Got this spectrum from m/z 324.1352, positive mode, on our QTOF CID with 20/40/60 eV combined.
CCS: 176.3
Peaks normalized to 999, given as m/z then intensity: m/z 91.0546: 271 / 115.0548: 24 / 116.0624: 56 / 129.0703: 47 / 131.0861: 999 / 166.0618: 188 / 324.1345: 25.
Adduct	[M+H]+
Precursor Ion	C18H18N3O3+
Formula	C18H17N3O3
Groups	amide; benzene ring; furan
Smiles	O=C(NCc1noc(-c2ccco2)n1)C1CCCc2ccccc21
Name	N-{[5-(furan-2-yl)-1,2,4-oxadiazol-3-yl]methyl}-1,2,3,4-tetrahydronaphthalene-1-carboxamide
